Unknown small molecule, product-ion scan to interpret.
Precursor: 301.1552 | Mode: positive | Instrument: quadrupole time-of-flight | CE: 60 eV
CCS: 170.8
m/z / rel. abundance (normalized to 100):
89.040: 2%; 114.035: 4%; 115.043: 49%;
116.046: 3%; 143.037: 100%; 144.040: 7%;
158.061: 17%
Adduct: [M+H]+
Neutral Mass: 300.1474
Precursor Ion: C17H21N2O3+
Fragments: 158.061 C10H8NO+, 143.037 C9H5NO+, 115.043 C8H5N+
Formula: C17H20N2O3
Rdbe: 9
Groups: amide, methoxy, benzene ring, pyridine, morpholine
Smiles: COc1nc(C(=O)N2CCOC(C)(C)C2)cc2ccccc12
